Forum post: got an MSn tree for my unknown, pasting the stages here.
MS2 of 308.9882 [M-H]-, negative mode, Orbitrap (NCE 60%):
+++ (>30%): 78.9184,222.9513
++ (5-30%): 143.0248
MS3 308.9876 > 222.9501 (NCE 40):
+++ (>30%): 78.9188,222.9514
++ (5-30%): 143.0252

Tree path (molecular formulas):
C12H10BrN2O3- -(C4H6O2)-> C8H4BrN2O-
Predicted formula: C12H11BrN2O3
Give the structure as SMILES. CC(Cn1cnc2ccc(Br)cc2c1=O)C(=O)O
